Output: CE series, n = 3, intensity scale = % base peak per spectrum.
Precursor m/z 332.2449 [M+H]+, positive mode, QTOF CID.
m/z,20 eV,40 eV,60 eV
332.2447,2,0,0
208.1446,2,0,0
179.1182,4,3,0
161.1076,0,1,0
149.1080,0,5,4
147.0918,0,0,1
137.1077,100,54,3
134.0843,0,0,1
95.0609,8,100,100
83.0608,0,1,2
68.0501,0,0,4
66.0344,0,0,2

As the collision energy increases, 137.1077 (C8H13N2+) gives way to 95.0609 (C5H7N2+) as the dominant ion.
Assign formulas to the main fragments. 137.1077 C8H13N2+, 95.0609 C5H7N2+. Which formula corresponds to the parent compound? C18H29N5O. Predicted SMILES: Cc1nn(C(C)C)cc1CNC(c1nccn1C)C1CCOCC1.
